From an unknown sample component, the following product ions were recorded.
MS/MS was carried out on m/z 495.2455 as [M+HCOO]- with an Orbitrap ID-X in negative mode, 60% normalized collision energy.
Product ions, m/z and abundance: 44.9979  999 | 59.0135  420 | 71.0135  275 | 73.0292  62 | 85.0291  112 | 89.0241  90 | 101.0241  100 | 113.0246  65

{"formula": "C21H38O10", "groups": "alcohol, glycoside", "name": "Atractyloside B", "smiles": "CC(C)(OC1OC(CO)C(O)C(O)C1O)C1CCC(O)(CO)C2CC(O)C(C)(O)C2C1"}
